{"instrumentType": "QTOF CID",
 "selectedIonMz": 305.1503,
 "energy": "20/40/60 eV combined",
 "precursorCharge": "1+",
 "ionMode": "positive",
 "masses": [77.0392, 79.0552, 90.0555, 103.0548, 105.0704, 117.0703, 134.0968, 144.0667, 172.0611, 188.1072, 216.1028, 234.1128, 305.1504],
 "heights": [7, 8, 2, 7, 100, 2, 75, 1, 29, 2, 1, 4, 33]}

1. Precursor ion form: [M+H]+
2. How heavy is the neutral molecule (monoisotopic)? 304.1423
3. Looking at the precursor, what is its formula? C16H21N2O4+
4. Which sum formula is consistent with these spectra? C16H20N2O4
5. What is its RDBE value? 8
6. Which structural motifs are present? carboxylic acid, amide, lactam, benzene ring
7. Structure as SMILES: CN(CC(=O)O)C(=O)C1CC(=O)N(CCc2ccccc2)C1
